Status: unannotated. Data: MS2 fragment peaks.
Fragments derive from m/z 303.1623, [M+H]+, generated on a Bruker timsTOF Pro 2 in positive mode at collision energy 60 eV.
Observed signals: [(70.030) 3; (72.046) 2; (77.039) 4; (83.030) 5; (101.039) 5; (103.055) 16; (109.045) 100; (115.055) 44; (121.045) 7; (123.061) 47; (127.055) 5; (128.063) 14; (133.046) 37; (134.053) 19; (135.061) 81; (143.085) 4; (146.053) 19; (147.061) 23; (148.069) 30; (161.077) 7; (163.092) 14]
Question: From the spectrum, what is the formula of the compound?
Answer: C16H19FN4O
Question: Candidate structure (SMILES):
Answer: CC1Cc2cc(F)ccc2C(C)N1C(=O)CCn1ccnn1
